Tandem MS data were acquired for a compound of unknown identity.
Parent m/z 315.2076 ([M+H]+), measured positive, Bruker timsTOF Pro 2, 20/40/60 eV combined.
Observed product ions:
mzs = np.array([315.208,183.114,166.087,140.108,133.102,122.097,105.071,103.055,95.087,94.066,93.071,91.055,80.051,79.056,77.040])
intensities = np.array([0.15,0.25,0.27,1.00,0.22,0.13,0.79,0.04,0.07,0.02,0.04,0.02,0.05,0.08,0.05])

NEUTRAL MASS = 314.1994
FORMULA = C19H26N2O2
RDBE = 8
GROUPS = urea, benzene ring, pyrrolidine
SMILES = CCC(NC(=O)N1CC2C3CCC(O3)C2C1)c1ccc(C)cc1
